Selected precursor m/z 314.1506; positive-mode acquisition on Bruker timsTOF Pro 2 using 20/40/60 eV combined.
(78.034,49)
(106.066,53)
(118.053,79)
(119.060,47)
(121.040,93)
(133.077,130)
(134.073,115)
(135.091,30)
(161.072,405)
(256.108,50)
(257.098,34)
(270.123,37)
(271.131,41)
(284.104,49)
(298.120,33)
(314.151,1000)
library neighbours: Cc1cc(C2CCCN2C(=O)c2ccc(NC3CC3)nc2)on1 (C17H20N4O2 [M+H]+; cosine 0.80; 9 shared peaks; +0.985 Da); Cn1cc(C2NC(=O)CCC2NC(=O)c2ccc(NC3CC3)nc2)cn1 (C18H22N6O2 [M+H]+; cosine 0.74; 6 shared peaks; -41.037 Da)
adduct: [M+H]+
formula: C17H19N3O3
smiles: C(=O)(Nc1cc(OC)cc(OC)c1)c1ccc(NC2CC2)nc1
